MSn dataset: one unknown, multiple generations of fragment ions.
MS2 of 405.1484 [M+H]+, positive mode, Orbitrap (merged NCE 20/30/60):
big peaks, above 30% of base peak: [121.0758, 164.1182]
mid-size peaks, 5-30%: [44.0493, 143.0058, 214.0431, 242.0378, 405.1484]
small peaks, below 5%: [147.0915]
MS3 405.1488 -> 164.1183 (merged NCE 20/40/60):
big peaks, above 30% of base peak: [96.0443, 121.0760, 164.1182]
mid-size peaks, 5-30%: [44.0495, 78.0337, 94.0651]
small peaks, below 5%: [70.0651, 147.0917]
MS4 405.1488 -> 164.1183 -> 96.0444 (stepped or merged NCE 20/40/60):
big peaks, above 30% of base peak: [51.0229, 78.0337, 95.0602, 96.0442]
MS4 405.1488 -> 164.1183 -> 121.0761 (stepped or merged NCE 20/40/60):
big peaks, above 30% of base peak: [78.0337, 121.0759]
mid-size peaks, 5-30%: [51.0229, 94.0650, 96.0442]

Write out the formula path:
C20H23ClFN4O2+ -(C11H9ClFNO2)-> C9H14N3+ -(C2H5N)-> C7H9N2+
Empirical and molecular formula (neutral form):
C20H22ClFN4O2
Suggested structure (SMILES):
CC(NC(=O)Cc1c(F)cccc1Cl)C(=O)N1CCN(c2ccccn2)CC1
Proposed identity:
2-(2-CHLORO-6-FLUOROPHENYL)-N-{1-OXO-1-[4-(PYRIDIN-2-YL)PIPERAZIN-1-YL]PROPAN-2-YL}ACETAMIDE
